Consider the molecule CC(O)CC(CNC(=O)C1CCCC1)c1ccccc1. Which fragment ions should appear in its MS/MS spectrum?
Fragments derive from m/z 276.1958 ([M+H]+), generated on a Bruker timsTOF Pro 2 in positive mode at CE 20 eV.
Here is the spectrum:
big peaks | 145.102 / 162.128 / 258.186
mid-size peaks | 97.065 / 98.097 / 126.092 / 180.139 / 276.196
small peaks | 114.092 / 119.087 / 120.081
